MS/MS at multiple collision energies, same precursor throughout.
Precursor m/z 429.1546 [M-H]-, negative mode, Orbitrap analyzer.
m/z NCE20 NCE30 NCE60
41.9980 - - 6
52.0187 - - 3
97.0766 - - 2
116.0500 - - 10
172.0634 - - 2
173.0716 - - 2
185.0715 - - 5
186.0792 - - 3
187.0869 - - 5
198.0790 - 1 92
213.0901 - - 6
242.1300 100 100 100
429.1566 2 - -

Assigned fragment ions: 242.1300 C14H16N3O-, 198.0790 C12H10N2O-, 116.0500 C8H6N-
Neutral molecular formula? C22H21F3N4O2
Structure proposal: FC(F)(F)c1ccccc1NC(=O)N1CCC2(CC1)N=C(c1cccc(C)c1)C(=O)N2
